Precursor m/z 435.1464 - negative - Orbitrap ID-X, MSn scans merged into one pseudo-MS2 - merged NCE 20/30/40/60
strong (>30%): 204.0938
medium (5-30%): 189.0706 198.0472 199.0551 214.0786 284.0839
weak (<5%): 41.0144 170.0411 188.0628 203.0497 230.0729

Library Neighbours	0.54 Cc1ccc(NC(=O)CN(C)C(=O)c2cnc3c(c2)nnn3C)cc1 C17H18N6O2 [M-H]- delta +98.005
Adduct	[M-H]-
Candidate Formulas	C18H29F5O2S2 (+1.7 ppm), C16H29N4O6PS (-2.0 ppm), C23H21FN4O4 (-2.3 ppm), C20H21N8O2P (+2.7 ppm), C18H24F4N4O2S (-4.4 ppm); 113 CHNOPSFCl formulas within 5 ppm
Formula	C23H21FN4O4
Fragments	284.0839 C15H11FN3O2-; 214.0786 C12H9FN3-; 204.0938 C11H11FN3-; 198.0472 C11H5FN3-
Smiles	O=C(CC1C(=O)Nc2c(CC)c(-c3ccc(F)cc3)nn21)Nc1ccccc1C(=O)OC
